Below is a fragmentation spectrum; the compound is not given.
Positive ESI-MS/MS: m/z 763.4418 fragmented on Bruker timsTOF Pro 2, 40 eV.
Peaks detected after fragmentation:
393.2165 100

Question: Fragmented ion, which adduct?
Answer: [2M+Na]+
Question: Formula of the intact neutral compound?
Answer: C22H30N2O3
Question: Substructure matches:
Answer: amide; alcohol; methoxy; benzene ring; indole; pyrrolidine
Question: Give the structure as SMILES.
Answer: CCCC1(CO)CCN(C(=O)c2c(C)n(C3CC3)c3ccc(OC)cc23)C1
